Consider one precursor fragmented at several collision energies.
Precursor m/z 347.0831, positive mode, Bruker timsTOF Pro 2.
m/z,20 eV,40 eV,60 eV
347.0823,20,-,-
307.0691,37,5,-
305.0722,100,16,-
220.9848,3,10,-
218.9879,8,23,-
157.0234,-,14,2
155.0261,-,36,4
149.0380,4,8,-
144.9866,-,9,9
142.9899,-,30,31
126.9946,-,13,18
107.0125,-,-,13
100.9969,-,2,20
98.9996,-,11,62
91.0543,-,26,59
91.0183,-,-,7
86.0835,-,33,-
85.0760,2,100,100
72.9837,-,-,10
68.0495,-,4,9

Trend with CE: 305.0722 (C12H18ClN2O3S+) dominant early, 85.0760 (C4H9N2+) dominant late.
Q: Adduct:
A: [M+H]+
Q: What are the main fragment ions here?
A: 305.0722 C12H18ClN2O3S+, 218.9879 C8H8ClO3S+, 155.0261 C8H8ClO+, 126.9946 C6H4ClO+, 98.9996 C5H4Cl+, 91.0543 C7H7+, 86.0835 C4H10N2+, 85.0760 C4H9N2+
Q: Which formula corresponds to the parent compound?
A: C14H19ClN2O4S
Q: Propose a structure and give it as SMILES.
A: C1CN(C(C)=O)CCN1S(=O)(=O)c1ccc(Cl)c(OCC)c1
